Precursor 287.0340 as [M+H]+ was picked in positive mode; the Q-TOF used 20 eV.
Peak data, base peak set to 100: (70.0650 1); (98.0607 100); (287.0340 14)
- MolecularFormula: C12H12Cl2N2O2
- Translate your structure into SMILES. O=C(Nc1ccc(Cl)c(Cl)c1)C1CCCC(=O)N1
